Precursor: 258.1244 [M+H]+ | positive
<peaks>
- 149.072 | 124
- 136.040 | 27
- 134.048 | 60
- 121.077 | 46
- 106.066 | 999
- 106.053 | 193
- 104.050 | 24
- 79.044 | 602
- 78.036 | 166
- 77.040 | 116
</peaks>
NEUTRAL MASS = 257.1164
FORMULA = C14H15N3O2
FRAGMENTS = 149.072 C8H9N2O+, 134.048 C7H6N2O+, 121.077 C7H9N2+, 106.066 C7H8N+, 106.053 C6H6N2+, 79.044 C5H5N+, 78.036 C5H4N+, 77.040 C6H5+
RDBE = 9
SMILES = CC(NC(=O)c1cc(C2CC2)on1)c1cccnc1
INSTRUMENT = Bruker timsTOF Pro 2
COLLISION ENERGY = 60 eV
CCS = 168.1
